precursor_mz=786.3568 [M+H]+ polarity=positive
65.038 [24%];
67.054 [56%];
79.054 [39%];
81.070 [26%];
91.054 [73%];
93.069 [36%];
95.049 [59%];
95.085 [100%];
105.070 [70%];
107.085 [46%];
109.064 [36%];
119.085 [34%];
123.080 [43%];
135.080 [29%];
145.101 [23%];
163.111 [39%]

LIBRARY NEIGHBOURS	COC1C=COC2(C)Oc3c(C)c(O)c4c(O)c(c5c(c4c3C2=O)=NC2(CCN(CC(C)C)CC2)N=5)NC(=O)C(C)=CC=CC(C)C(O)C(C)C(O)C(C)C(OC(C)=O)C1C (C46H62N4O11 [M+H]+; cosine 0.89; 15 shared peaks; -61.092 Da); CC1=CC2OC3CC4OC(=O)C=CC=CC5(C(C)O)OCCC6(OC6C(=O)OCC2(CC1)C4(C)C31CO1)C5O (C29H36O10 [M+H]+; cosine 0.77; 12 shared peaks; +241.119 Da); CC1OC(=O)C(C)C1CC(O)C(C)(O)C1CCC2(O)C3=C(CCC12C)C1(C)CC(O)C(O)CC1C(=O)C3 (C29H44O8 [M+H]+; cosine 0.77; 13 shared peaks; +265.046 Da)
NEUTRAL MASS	785.3524
FORMULA	C43H51N3O11
PRECURSOR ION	C43H52N3O11+
CLASS	Phenylpropanoids and polyketides / Macrolactams
SMILES	COC1C=COC2(C)Oc3c(C)c(O)c4c(O)c(c5c(nc6cc(C)ccn65)c4c3C2=O)NC(=O)C(C)=CC=CC(C)C(O)C(C)C(O)C(C)C(OC(C)=O)C1C
NAME	Rifaximin
INSTRUMENT	Orbitrap ID-X
COLLISION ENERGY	60% (normalized)
